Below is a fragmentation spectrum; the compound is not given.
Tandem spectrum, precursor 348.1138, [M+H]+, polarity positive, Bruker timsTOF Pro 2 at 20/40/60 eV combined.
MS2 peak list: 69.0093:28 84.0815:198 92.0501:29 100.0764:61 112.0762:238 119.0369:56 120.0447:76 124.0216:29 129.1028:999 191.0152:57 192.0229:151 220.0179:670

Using [M+H]+, the arithmetic 348.1138 - 1.0073 gives 347.1065 Da for M.
How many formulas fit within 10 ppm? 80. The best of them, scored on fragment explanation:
C10H12F3N9O2 -0.2 ppm, 98%
C20H14FN3O2 -1.4 ppm, 99%
C13H11F2N9O +3.1 ppm, 99%
C11H17N5O8 -3.4 ppm, 100%
C15H17N5O3S +3.8 ppm, 100%
Coverage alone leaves C15H17N5O3S and C11H17N5O8 tied. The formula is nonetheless C15H17N5O3S (+3.8 ppm, RDBE 10).
MS2 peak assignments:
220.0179 C9H6N3O2S+, loss of C6H12N2O
192.0229 C8H6N3OS+, loss of C7H12N2O2
129.1028 C6H13N2O+, loss of C9H5N3O2S
112.0762 C6H10NO+, loss of C9H8N4O2S
84.0815 C5H10N+, loss of C10H8N4O3S; tetrahydropyridinium (piperidine type)
Possible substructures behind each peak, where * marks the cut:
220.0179 *C(=O)Nc1nnc(C=Cc2ccco2)s1
192.0229 *Nc1nnc(C=Cc2ccco2)s1
129.1028 *N1CCCC(C(N)=O)C1
84.0815 *C1CCCN(*)C1
The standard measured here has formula C15H17N5O3S and structure NC(=O)C1CCCN(C(=O)Nc2nnc(C=Cc3ccco3)s2)C1.
